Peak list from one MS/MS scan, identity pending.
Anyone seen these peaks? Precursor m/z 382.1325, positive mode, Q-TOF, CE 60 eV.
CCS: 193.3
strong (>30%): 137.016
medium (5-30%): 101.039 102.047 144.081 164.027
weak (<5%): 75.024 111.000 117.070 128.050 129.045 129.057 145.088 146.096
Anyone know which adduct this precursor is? [M+H]+
Neutral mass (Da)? 381.1244
Determine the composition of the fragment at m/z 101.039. C8H5+
Write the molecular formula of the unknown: C21H20ClN3O2
Which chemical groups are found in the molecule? amide, tertiary amine, benzene ring, pyrrolidine, aryl chloride
Tentative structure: NC(=O)C1(c2ccccc2)CCN(Cc2coc(-c3cccc(Cl)c3)n2)C1
Compound: 1-{[2-(3-chlorophenyl)-1,3-oxazol-4-yl]methyl}-3-phenylpyrrolidine-3-carboxamide
